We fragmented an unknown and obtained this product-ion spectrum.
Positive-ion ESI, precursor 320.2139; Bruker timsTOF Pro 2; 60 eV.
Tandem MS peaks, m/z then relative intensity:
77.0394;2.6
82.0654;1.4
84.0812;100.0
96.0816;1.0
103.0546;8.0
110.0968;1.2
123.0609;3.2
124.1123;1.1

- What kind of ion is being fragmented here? [M+H]+
- Molecular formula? C18H26FN3O
- Connectivity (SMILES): O=C(NCCc1cccc(F)c1)N1CCC(CN2CCCC2)C1
